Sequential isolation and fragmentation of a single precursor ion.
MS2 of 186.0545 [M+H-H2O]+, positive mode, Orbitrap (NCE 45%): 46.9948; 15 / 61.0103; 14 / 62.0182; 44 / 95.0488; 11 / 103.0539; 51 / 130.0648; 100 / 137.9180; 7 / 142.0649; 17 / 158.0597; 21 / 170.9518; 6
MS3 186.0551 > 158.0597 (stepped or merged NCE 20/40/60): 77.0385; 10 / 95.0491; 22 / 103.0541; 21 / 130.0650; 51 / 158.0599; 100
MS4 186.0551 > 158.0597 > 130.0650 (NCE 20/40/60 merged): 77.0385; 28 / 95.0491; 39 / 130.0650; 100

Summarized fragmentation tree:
C11H8NO2+ -(CO)-> C10H8NO+ -(CO)-> C9H8N+
{"formula": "C11H9NO3", "smiles": "c12cccc(C)c1[nH]cc(C(=O)O)c2=O"}
